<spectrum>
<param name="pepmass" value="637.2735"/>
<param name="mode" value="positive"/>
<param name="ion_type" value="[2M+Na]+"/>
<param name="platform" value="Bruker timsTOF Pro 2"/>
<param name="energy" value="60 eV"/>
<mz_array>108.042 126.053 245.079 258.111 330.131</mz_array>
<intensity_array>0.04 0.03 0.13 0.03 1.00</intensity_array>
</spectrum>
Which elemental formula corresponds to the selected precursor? C32H42N2NaO10+
What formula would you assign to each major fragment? 330.131 C16H21NNaO5+, 258.111 C13H17NNaO3+, 108.042 C4H7NNaO+
Give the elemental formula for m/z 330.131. C16H21NNaO5+
Which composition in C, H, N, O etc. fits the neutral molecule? C16H21NO5
What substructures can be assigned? carboxylic acid, amide, benzene ring
What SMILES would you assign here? CN(CCC(=O)O)C(=O)CCc1ccc2c(c1)OCCCO2
